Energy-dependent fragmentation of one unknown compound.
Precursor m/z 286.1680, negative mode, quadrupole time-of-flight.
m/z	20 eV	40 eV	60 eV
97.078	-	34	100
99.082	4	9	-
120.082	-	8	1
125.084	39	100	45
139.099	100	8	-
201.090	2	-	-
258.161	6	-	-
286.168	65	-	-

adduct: [M-H]-
fragments: 139.099 C6H11N4-, 125.084 C5H9N4-
formula: C15H21N5O
smiles: n1nc(C(C)(C)C)n(CC(=O)Nc2ccc(CC)cc2)n1
